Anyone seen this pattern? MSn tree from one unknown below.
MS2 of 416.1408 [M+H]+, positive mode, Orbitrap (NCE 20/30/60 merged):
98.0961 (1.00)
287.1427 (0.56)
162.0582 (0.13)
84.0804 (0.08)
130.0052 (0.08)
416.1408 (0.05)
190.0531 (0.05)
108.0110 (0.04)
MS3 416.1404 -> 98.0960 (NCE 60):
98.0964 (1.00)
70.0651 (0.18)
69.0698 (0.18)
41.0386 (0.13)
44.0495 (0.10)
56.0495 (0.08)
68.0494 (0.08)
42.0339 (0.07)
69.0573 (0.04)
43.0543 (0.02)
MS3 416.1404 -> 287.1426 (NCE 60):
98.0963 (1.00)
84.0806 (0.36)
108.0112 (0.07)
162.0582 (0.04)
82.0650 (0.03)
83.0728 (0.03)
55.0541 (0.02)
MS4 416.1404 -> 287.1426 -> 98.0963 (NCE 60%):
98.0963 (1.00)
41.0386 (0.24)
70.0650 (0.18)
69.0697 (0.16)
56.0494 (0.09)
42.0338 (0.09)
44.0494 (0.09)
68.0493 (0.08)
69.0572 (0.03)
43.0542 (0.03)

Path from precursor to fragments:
C18H27ClN3O4S+ -(C12H15ClN2O4S)-> C6H12N+
C18H27ClN3O4S+ -(C5H4ClNO)-> C13H23N2O3S+ -(C7H11NO3S)-> C6H12N+
What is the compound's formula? C18H26ClN3O4S. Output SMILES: CS(=O)(=O)N1CCC(C(=O)N2CCC(COc3ccncc3Cl)CC2)CC1.
